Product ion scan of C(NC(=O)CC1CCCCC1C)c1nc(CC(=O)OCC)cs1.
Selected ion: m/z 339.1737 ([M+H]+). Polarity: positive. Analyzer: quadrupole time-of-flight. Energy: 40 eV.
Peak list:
[69.0706, 105] C5H9+
[95.0862, 163] C7H11+
[97.1018, 75] C7H13+
[111.1173, 77] C8H15+
[112.0221, 257] C5H6NS+
[156.0120, 71] C6H6NO2S+
[184.0432, 1000] C8H10NO2S+
[201.0698, 58]
